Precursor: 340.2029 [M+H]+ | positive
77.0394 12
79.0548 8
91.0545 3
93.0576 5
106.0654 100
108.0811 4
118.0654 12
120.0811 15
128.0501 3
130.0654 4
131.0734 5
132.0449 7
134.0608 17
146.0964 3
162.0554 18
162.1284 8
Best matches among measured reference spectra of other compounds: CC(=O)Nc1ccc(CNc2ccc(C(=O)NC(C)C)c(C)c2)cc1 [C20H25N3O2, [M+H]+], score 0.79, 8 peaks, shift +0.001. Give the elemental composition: C20H25N3O2. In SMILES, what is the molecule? CCc1c(C(=O)N2CC(C(C)C)c3ccccc32)[nH]c(C)c1C(N)=O. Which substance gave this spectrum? 4-ethyl-2-methyl-5-[3-(propan-2-yl)-2,3-dihydro-1H-indole-1-carbonyl]-1H-pyrrole-3-carboxamide. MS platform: Bruker timsTOF Pro 2. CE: 60 eV. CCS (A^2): 184.4.
